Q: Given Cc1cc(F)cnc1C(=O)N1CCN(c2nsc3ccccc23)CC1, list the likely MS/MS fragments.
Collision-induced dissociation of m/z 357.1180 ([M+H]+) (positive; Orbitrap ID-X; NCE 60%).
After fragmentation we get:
# m/z,Abund,Annotation
128.0502,1000,
156.0451,123,C10H6NO+
137.0506,89,C7H6FN2+
110.0397,78,C6H5FN+
181.0769,51,C9H10FN2O+
177.0479,50,C9H9N2S+
83.0288,37,
